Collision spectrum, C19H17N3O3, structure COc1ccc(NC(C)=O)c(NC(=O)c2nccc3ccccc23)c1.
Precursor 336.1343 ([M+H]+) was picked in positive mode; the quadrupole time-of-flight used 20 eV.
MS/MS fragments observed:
major: m/z 276.114 [C17H14N3O+]
moderate: m/z 163.087 [C9H11N2O+],336.135 [C19H18N3O3+],318.123 [C19H16N3O2+]
minor: m/z 128.050 [C9H6N+],156.045 [C10H6NO+],294.124 [C17H16N3O2+]
